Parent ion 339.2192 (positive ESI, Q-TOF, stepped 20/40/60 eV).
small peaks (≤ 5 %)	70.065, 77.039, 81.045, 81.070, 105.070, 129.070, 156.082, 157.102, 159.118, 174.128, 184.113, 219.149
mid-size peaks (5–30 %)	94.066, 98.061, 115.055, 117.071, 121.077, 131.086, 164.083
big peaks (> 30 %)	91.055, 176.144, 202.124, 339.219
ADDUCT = [M+H]+
NEUTRAL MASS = 338.2107
PRECURSOR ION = C20H27N4O+
FRAGMENTS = 202.124 C13H16NO+; 176.144 C12H18N+; 121.077 C7H9N2+; 117.071 C9H9+; 91.055 C7H7+
DIAGNOSTIC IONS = 91.055 = benzyl/tropylium
FORMULA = C20H26N4O
RDBE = 10
GROUPS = urea, benzene ring, pyrrolidine, pyrazole
SMILES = c1(CCC2CCCN2C(=O)NC2CCc3[nH]ncc3C2)ccccc1
NAME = 2-(2-phenylethyl)-N-(4,5,6,7-tetrahydro-1H-indazol-5-yl)pyrrolidine-1-carboxamide
